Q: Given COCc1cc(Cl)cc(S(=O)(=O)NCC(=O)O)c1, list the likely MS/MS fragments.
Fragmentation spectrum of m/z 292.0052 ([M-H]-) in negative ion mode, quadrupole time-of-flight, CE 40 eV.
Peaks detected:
below 5% at m/z 134.0602 202.9810 79.9813 [H2NO2S-].
5-30% at m/z 171.0210.
above 30% of base peak at m/z 234.0002 [C8H9ClNO3S-] 218.9888 [C8H8ClO3S-] 155.0268 [C8H8ClO-] 170.0380.
Collision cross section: 158.3
